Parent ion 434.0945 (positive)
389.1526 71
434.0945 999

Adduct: [M+H]+
Neutral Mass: 433.0878
Candidate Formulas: C11H13F6N9OS (+1.0 ppm), C18H19N5O4S2 (-1.4 ppm), C16H13F2N9O2S (-2.0 ppm), C15H20N3O10P (-3.2 ppm), C19H20F4NO2PS (-3.8 ppm); 143 CHNOPSFCl formulas within 5 ppm
Formula: C18H19N5O4S2
Instrument: Orbitrap ID-X
Collision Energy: NCE 15
